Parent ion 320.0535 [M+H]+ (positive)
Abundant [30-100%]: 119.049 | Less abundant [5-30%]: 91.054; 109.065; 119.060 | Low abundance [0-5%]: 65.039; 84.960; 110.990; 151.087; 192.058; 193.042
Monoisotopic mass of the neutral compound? 319.0449
Assigned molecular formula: C14H13N3O2S2
Fragment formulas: 119.060 C7H7N2+; 119.049 C8H7O+; 110.990 C5H3OS+; 91.054 C7H7+
Any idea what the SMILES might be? Cc1cccc(C(=O)NNC(=S)NC(=O)c2cccs2)c1
Which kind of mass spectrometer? Orbitrap ID-X
Energy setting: merged NCE 15/20/60
